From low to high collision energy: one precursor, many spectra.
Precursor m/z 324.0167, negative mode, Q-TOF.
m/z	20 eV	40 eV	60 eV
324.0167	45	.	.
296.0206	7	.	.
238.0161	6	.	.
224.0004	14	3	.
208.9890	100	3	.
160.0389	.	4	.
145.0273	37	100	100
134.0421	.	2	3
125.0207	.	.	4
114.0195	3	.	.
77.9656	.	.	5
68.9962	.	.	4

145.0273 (C7H4F3-) becomes the base peak at high energy, while 208.9890 (C7H4F3O2S-) holds that role at low energy.
adduct	[M-H]-
fragments	208.9890 C7H4F3O2S-, 145.0273 C7H4F3-
formula	C11H10F3NO5S
smiles	OC1(C(=O)O)CN(S(=O)(=O)c2ccccc2C(F)(F)F)C1
